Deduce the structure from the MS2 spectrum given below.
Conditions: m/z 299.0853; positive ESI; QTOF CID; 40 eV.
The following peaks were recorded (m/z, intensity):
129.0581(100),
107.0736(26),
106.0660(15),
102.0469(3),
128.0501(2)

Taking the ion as [M+H]+, the neutral mass is 299.0853 - 1.0073 = 298.0780 Da.
Of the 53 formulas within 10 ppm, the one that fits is C16H14N2O2S (+1.4 ppm, RDBE 11).
Top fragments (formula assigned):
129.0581 C9H7N+, loss of C7H8NO2S
107.0736 C7H9N+, loss of C9H6NO2S
106.0660 C7H8N+, loss of C9H7NO2S
Spectrum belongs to N-(4-methylphenyl)isoquinoline-5-sulfonamide (C16H14N2O2S); structure given as Cc1ccc(NS(=O)(=O)c2cccc3cnccc23)cc1.
